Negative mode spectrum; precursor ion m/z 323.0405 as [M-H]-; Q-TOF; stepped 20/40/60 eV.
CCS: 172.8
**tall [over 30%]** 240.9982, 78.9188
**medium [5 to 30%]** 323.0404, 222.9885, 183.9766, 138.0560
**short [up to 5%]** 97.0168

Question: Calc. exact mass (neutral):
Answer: 324.0473
Question: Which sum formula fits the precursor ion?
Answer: C14H16BrN2O2-
Question: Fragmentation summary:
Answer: 240.9982 C9H10BrN2O-; 222.9885 C9H8BrN2-; 183.9766 C7H7BrN-; 138.0560 C7H8NO2-; 78.9188 Br-
Question: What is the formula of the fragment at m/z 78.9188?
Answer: Br-
Question: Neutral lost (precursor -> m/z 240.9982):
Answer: C5H6O
Question: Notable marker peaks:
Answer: 78.9188 = bromide
Question: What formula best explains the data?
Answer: C14H17BrN2O2
Question: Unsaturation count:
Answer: 7
Question: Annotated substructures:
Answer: amide; benzene ring; aryl bromide
Question: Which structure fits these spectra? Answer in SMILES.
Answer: C=CCCC(=O)NCC(=O)Nc1ccc(Br)cc1C
Question: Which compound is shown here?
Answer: N-{[(4-bromo-2-methylphenyl)carbamoyl]methyl}pent-4-enamide
